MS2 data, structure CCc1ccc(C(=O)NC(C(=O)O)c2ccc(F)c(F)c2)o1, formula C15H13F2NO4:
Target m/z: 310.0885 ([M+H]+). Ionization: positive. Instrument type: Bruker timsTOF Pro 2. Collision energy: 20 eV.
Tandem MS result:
major, 30-100%: [123.0447]
moderate, 5-30%: [264.0835, 142.0470, 140.0710]
CCS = 168.4
